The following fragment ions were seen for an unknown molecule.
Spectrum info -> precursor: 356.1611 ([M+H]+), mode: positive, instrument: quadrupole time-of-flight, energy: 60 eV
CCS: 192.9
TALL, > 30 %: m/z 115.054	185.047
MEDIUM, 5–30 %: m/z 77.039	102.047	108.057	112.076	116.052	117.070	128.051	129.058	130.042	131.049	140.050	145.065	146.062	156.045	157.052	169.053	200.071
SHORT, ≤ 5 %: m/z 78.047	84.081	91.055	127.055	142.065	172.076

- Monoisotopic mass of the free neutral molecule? 355.1532
- Calculated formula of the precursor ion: C19H22N3O4+
- Assign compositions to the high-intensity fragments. 200.071 C12H10NO2+; 185.047 C11H7NO2+; 157.052 C10H7NO+; 156.045 C10H6NO+; 140.050 C10H6N+
- Identify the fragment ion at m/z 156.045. C10H6NO+
- Product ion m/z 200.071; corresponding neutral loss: C7H12N2O2
- Is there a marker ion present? 77.039 = phenyl
- Assigned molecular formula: C19H21N3O4
- How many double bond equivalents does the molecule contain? 11
- Functional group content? amide, lactam, methoxy, benzene ring, pyridine
- Propose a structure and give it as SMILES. COc1cccc(Oc2ccc(C(=O)NC3CCC(=O)NC3C)nc2)c1
